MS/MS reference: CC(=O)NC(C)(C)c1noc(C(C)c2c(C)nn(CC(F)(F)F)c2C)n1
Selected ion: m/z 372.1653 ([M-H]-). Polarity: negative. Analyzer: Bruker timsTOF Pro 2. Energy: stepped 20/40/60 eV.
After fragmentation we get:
(372.165, 23)  (357.139, 7)  (272.090, 24)  (198.083, 27)  (189.078, 9)  (178.078, 100)  (177.064, 15)  (137.051, 10)
